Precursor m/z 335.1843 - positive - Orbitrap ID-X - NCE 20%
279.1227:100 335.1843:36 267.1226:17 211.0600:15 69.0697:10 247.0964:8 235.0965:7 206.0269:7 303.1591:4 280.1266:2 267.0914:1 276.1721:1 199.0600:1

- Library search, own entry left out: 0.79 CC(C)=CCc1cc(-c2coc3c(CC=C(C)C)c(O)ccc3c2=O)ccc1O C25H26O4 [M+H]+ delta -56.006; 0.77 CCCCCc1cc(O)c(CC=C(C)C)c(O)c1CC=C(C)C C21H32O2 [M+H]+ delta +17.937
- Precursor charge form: [M+H]+
- So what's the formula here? C19H26O5
- Structure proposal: COC(=O)c1c2c(c(OC)c3c1CCC(C)(C)O3)OC(C)(C)CC2
